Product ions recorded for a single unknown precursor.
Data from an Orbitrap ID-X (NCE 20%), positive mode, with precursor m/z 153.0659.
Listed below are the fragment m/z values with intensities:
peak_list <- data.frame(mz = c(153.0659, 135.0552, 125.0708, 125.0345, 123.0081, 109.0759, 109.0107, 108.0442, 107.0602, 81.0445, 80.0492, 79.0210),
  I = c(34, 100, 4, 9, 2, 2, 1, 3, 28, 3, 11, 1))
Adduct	[M+H]+
Neutral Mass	152.0586
Precursor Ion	C7H9N2O2+
Fragments	135.0552 C7H7N2O+; 125.0345 C5H5N2O2+; 107.0602 C6H7N2+
Neutral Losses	H2O (water) to 135.0552, C2H4 (ethylene) to 125.0345, CH2O2 (formic acid (or H2O + CO)) to 107.0602
Formula	C7H8N2O2
Rdbe	5
Groups	carboxylic acid; pyrazole
Smiles	O=C(O)c1cn[nH]c1C1CC1
